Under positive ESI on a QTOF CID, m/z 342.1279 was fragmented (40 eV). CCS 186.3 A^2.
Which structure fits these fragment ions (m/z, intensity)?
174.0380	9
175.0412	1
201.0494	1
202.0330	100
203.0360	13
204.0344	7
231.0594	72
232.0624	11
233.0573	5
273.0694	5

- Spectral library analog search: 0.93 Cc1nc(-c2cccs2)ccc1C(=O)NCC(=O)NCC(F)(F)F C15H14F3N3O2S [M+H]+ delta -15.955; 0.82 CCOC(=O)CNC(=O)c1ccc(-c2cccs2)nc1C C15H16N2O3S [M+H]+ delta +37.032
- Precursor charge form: [M+H]+
- What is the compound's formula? C18H19N3O2S
- What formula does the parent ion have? C18H20N3O2S+
- Assign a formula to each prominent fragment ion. 231.0594 C12H11N2OS+; 202.0330 C11H8NOS+; 174.0380 C10H8NS+
- What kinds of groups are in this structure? amide; lactam; pyridine; pyrrolidine; thiophene
- Resolved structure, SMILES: c1(C(=O)N2CCC(=O)N3CCCC32)ccc(-c2cccs2)nc1C
- What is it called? 1-[2-methyl-6-(thiophen-2-yl)pyridine-3-carbonyl]-octahydropyrrolo[1,2-a]pyrimidin-4-one
